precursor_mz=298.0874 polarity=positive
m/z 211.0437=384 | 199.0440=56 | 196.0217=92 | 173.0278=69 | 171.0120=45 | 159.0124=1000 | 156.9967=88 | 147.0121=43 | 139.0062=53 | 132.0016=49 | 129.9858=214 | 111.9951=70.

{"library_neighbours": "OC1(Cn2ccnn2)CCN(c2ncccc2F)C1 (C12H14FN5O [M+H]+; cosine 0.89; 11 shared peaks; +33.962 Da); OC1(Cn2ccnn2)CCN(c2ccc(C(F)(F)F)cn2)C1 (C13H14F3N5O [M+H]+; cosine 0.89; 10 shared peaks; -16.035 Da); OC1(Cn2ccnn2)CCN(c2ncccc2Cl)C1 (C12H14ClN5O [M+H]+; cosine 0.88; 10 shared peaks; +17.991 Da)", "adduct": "[M+H]+", "neutral_mass": "297.0793", "candidate_formulas": "C9H14ClF2N5O2 (-1.0 ppm), C12H13ClFN5O (+2.9 ppm), C11H18Cl2FN3O (-3.3 ppm), C10H9F2N7O2 (+5.2 ppm), C9H16F5NO2S (-7.0 ppm); 43 CHNOPSFCl formulas within 10 ppm", "formula": "C12H13ClFN5O", "groups": "alcohol; pyridine; pyrrolidine; aryl fluoride; aryl chloride", "smiles": "Fc1cc(Cl)cnc1N1CCC(O)(Cn2ccnn2)C1", "instrument": "Bruker timsTOF Pro 2", "collision_energy": "40 eV", "ccs": "158.3"}
